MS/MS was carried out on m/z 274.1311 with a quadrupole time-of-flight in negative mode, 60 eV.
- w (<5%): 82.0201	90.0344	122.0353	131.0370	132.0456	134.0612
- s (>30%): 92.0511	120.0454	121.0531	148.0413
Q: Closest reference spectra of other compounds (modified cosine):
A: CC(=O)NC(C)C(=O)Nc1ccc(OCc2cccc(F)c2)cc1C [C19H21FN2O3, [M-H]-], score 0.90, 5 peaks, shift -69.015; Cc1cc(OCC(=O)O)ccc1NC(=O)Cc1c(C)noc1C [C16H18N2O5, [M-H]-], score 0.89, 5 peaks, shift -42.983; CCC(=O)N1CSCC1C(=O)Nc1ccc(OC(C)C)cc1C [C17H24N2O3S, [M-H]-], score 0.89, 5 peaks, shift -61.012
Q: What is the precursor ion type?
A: [M-H]-
Q: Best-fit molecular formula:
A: C13H17N5O2
Q: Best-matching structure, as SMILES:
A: CCCOc1ccc(NC(=O)Cn2cnnn2)c(C)c1
